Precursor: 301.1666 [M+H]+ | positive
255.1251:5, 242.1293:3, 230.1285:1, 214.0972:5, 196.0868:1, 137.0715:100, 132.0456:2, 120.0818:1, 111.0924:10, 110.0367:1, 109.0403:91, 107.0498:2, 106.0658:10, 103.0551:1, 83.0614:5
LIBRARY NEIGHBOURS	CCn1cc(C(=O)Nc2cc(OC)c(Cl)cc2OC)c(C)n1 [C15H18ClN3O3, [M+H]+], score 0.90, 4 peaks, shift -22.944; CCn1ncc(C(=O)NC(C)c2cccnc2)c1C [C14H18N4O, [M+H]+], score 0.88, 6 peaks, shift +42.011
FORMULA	C16H20N4O2
PRECURSOR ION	C16H21N4O2+
FRAGMENTS	255.1251 C14H15N4O+, 214.0972 C12H12N3O+, 137.0715 C7H9N2O+, 111.0924 C6H11N2+, 109.0403 C5H5N2O+, 106.0658 C7H8N+, 83.0614 C4H7N2+
RDBE	9
GROUPS	amide, benzene ring, pyrazole
SMILES	CCn1nc(C)cc1C(=O)Nc1ccc(CCC(N)=O)cc1
INSTRUMENT	Bruker timsTOF Pro 2
COLLISION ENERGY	40 eV
CCS	164.1
